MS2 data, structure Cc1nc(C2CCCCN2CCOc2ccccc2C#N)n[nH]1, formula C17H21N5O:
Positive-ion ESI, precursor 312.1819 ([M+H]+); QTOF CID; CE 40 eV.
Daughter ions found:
<peaks>
83.074, 12 = C5H9N+
96.082, 3 = C6H10N+
110.097, 4 = C7H12N+
111.105, 13 = C7H13N+
146.061, 3 = C9H8NO+
201.103, 7 = C12H13N2O+
229.134, 100 = C14H17N2O+
</peaks>
CCS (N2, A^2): 171.3
